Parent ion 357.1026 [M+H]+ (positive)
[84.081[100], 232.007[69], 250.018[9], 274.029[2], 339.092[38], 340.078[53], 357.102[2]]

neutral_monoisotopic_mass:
356.0943
Anyone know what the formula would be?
C17H16N4O3S
Observed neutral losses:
H3N (ammonia) to 340.078; H2O (water) to 339.092
Double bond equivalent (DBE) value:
12
SMILES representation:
NC1(c2noc(-c3csc(-c4ccc5c(c4)OCO5)n3)n2)CCCC1
Which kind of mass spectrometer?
Bruker timsTOF Pro 2
Energy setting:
20 eV
Collision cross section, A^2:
192.3
